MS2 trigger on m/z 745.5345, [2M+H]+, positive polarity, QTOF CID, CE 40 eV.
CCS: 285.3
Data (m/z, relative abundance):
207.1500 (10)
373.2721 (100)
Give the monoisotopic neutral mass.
372.2638
Which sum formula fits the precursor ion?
C40H65N12O2+
Assign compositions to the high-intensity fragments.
373.2721 C20H33N6O+, 207.1500 C12H19N2O+
What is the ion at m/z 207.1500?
C12H19N2O+
So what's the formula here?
C20H32N6O
Degrees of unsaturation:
8
Identify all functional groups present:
amide, pyrazole
Please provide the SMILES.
CC(C)CCn1ncc(C(=O)NC(C)c2nnc3n2CCCC3)c1C(C)C
